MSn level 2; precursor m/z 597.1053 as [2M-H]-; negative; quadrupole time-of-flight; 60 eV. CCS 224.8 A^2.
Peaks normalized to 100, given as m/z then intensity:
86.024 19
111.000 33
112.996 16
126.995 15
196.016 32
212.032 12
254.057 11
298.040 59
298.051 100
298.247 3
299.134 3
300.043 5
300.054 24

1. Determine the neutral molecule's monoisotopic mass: 299.0561
2. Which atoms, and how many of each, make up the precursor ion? C26H27Cl2N2O10-
3. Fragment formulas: 196.016 C9H7ClNO2-; 111.000 C6H4Cl-; 86.024 C3H4NO2-
4. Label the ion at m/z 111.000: C6H4Cl-
5. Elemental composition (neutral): C13H14ClNO5
6. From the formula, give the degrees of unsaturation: 7
7. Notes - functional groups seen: carboxylic acid; amide; methoxy; benzene ring; morpholine; aryl chloride
8. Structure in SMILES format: COc1ccc(Cl)cc1C(=O)N1CCOC(C(=O)O)C1
9. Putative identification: 4-(5-chloro-2-methoxybenzoyl)morpholine-2-carboxylic acid
